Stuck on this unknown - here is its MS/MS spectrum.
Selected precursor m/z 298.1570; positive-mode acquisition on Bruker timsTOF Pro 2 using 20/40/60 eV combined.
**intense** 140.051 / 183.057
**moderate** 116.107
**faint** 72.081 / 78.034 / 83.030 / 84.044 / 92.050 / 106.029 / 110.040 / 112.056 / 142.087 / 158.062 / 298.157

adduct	[M+H]+
precursor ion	C14H21FN3O3+
fragments	183.057 C8H8FN2O2+, 140.051 C7H7FNO+, 116.107 C6H14NO+, 106.029 C6H4NO+, 78.034 C5H4N+
formula	C14H20FN3O3
smiles	COc1ccnc(CNC(=O)N2CCCOC(C)C2)c1F
